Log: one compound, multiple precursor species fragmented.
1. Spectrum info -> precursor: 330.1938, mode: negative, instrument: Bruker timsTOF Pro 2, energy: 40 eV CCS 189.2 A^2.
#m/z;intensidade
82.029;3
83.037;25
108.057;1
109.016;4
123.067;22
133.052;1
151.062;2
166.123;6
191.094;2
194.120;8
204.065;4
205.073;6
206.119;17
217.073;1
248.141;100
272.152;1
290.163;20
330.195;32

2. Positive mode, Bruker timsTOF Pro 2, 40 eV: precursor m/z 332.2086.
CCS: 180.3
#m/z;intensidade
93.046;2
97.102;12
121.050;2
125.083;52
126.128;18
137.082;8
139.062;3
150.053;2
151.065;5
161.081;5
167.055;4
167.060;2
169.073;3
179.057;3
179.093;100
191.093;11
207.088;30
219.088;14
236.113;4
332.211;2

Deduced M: 331.2011 from 330.1938 as [M-H]-, 331.2013 from 332.2086 as [M+H]+.
Formula	C17H25N5O2
Fragments	from the [M-H]- precursor, 290.163 C14H20N5O2-; 206.119 C12H16NO2-; 194.120 C11H16NO2-; 123.067 C5H7N4-; 83.037 C2H3N4-
Smiles	CC1CCC(N2CC(C(=O)Nc3nncn3C3CC3)CC2=O)CC1
